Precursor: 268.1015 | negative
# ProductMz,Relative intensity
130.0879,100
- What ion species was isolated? [M-H]-
- Which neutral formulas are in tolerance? C13H19NO3S (+0.8 ppm), C8H20ClN5OS (+4.0 ppm), C11H18F3NOS (+9.9 ppm); 18 CHNOPSFCl formulas within 10 ppm
- Formula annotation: C13H19NO3S
- Assign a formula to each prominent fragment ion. 130.0879 C6H12NO2-
- How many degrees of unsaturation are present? 5
- Proposed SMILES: c1(C)ccc(CC(=O)NC(C(=O)O)C(C)CC)s1
- MS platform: Bruker timsTOF Pro 2
- Energy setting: 40 eV
- Collision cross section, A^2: 169.6
